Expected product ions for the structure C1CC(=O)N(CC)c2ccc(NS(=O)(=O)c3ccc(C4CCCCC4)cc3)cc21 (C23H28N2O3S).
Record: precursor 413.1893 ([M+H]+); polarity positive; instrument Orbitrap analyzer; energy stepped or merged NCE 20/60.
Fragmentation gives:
intense: 161.071 [C9H9N2O+]	190.110 [C11H14N2O+]	413.189 [C23H29N2O3S+]. moderate: 133.076 [C8H9N2+]	189.102 [C11H13N2O+]. faint: 162.078 [C9H10N2O+].
